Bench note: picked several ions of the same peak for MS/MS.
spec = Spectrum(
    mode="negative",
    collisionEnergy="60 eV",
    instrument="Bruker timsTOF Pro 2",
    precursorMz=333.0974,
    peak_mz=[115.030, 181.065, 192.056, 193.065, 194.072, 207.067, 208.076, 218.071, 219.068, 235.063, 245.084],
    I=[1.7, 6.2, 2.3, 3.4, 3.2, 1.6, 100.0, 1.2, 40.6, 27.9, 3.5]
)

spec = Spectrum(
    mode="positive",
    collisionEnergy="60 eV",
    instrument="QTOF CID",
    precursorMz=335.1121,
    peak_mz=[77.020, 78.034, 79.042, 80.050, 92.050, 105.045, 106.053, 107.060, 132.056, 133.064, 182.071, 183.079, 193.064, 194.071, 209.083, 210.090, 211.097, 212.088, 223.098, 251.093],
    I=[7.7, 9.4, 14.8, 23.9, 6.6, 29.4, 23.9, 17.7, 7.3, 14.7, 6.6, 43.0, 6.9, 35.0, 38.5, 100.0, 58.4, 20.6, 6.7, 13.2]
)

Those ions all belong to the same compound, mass 334.1047 from 333.0974 as [M-H]-, 334.1048 from 335.1121 as [M+H]+.
{"formula": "C16H13F3N4O", "fragments": "from the [M-H]- precursor, 235.063 C13H7N4O-; 219.068 C13H7N4-; 194.072 C12H8N3-", "smiles": "[nH]1c(-c2ccccn2)nc2cc(NC(=O)CCC(F)(F)F)ccc12", "name": "4,4,4-trifluoro-N-[2-(pyridin-2-yl)-1H-1,3-benzodiazol-5-yl]butanamide"}
